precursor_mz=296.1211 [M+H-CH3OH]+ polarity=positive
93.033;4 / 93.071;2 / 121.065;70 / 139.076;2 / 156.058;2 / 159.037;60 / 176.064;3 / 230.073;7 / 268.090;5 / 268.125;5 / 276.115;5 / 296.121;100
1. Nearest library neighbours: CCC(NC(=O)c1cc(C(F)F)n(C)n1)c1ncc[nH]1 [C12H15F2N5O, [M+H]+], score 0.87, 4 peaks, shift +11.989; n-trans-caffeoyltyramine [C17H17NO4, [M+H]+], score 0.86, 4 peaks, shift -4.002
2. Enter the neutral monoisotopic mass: 327.1394
3. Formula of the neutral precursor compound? C15H19F2N3O3
4. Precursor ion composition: C14H16F2N3O2+
5. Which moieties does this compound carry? ester, amide, methoxy, pyrazole
6. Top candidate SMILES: COC(=O)C1C2CCC(C2)C1NC(=O)c1cnn(C)c1C(F)F
7. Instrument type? Bruker timsTOF Pro 2
8. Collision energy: 20 eV
9. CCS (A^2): 160.5
